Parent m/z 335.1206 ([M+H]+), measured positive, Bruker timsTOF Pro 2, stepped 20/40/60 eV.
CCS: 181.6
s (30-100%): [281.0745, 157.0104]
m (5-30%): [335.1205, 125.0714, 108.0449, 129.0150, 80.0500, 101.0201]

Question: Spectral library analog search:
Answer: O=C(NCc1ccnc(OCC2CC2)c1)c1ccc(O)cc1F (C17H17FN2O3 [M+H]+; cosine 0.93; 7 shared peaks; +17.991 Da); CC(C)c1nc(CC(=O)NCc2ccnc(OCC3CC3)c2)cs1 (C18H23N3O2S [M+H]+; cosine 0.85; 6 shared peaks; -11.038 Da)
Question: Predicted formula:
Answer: C17H16F2N2O3
Question: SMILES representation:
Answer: O=C(NCc1ccnc(OC2CCC2)c1)c1cc(F)c(O)c(F)c1
Question: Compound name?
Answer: N-[(2-cyclobutoxypyridin-4-yl)methyl]-3,5-difluoro-4-hydroxybenzamide
